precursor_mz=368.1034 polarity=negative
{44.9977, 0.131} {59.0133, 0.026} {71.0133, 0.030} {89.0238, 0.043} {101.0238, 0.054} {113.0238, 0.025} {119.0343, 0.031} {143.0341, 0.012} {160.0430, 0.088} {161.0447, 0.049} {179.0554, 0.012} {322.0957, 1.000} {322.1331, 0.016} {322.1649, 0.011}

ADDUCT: [M+HCOO]-
CANDIDATE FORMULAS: C14H23Cl2NO3 (-0.9 ppm), C11H19FN3O5P (+1.7 ppm), C10H18FN5O4S (-3.6 ppm), C12H21NO7S (+4.1 ppm), C15H18ClN3O3 (+4.7 ppm); 26 CHNOPSFCl formulas within 5 ppm
FORMULA: C12H21NO7S
FRAGMENTS: 322.0957 C12H20NO7S-, 161.0447 C6H9O5-, 160.0430 C6H10NO2S-, 101.0238 C4H5O3-, 44.9977 CHO2-
CLASS: Lipids and lipid-like molecules / Fatty Acyls
NAME: Entadamide-a-beta-d-glucopyranoside
SMILES: CSC=CC(=O)NCCOC1OC(CO)C(O)C(O)C1O
MAIN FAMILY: Fabaceae
INSTRUMENT: Orbitrap ID-X
COLLISION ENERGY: NCE 20%
